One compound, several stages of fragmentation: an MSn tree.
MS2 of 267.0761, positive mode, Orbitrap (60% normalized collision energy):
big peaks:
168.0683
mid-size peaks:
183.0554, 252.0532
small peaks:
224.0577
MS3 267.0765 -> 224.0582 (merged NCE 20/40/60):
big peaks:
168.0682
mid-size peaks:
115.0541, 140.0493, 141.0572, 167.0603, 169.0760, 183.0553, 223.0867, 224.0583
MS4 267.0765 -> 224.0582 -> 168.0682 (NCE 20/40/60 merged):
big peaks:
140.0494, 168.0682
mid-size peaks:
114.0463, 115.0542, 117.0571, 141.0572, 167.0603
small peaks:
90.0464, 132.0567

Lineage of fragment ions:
C15H11N2O3+ -(C2H3O)-> C13H8N2O2+ -(C2O2)-> C11H8N2+
adduct	[M+H]+
formula	C15H10N2O3
class	Alkaloids and derivatives / Indolonaphthyridine alkaloids
np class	Alkaloids > Tryptophan alkaloids > Carboline alkaloids
name	Nigakinone
smiles	COc1c(O)c(=O)n2c3ccccc3c3ccnc1c32
reported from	Picrasma quassioides, Quassia amara, Picrasma excelsa
